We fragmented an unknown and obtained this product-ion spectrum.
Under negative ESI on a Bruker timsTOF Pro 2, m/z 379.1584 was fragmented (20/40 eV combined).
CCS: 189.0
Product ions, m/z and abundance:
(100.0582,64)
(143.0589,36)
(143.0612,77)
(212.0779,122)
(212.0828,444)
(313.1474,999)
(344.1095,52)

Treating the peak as [M+HCOO]- leaves a neutral of 379.1584 - 44.9982 = 334.1602 Da.
Formula: C17H20F2N4O, -1.0 ppm, RDBE 9 (one of 41 candidates at 10 ppm).
Working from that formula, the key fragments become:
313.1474 C17H18FN4O-, loss of CH3FO2
212.0828 C12H10N3O-, loss of C6H11F2NO2
143.0612 C9H7N2-, loss of C9H14F2N2O3
100.0582 C5H7FN-, loss of C13H14FN3O3
Which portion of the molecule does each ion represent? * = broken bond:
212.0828 *C(=O)NC(C)c1cccc(-n2cccn2)c1
143.0612 *c1cccc(-n2cccn2)c1
The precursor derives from (2S)-2-(difluoromethyl)-N-{1-[3-(1H-pyrazol-1-yl)phenyl]ethyl}pyrrolidine-1-carboxamide (C17H20F2N4O), SMILES C(F)(F)C1CCCN1C(=O)NC(C)c1cccc(-n2cccn2)c1.
